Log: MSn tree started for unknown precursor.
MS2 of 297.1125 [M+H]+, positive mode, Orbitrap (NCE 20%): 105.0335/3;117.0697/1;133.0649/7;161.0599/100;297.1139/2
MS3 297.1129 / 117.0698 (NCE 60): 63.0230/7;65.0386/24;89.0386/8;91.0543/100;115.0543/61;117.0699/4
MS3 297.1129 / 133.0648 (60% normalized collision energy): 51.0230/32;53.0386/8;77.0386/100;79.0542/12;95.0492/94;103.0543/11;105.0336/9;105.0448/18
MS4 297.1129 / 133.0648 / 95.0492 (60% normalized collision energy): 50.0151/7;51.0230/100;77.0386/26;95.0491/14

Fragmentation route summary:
C18H17O4+, minus C9H8O4 gives C9H9+
C18H17O4+, minus C9H8O3 gives C9H9O+, minus C3H2 gives C6H7O+
- What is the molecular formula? C18H16O4
- Proposed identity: Dalosirvat
- Report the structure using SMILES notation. O=C(CCC(=O)c1ccc2c(c1)OCCO2)c1ccccc1
